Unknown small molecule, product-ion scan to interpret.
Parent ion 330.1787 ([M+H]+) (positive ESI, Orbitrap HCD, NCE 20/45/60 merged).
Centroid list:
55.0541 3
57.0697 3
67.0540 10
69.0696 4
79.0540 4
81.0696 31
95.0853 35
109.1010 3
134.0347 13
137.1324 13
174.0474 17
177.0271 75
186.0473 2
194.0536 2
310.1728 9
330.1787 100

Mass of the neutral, [M+H]+ basis: 330.1787 - 1.0073 = 329.1714 Da
Accurate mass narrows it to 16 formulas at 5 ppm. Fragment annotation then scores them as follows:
C16H22F3N3O -0.2 ppm, 100%
C14H19N9O +0.5 ppm, 87%
C18H26ClF2N -2.3 ppm, 94%
C11H20FN9O2 -3.0 ppm, 57%
m/z 134.0347 is explained by C16H22F3N3O as C6H4N3O+; no subformula of C18H26ClF2N matches it.
C16H22F3N3O accounts for the largest share of fragment intensity and is selected (-0.2 ppm, RDBE 6).
How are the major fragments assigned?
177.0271 C6H4F3N2O+, loss of C10H19N
174.0474 C6H6F2N3O+, loss of C10H17F
137.1324 C10H17+, loss of C6H6F3N3O
134.0347 C6H4N3O+, loss of C10H19F3
95.0853 C7H11+, loss of C9H12F3N3O
81.0696 C6H9+, loss of C10H14F3N3O
67.0540 C5H7+, loss of C11H16F3N3O
Final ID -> Cn1ncc(C(=O)N2CC3(C)CC2CC(C)(C)C3)c1C(F)(F)F | C16H22F3N3O
